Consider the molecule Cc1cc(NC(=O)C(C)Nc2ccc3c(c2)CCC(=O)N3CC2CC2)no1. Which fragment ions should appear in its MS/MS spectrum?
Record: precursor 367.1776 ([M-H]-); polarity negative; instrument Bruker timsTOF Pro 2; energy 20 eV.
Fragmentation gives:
# intense (>30%)
367.178 [C20H23N4O3-]	325.168 [C18H21N4O2-]
# moderate (5-30%)
295.133
# faint (<5%)
97.041 [C4H5N2O-]
CCS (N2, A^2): 205.3
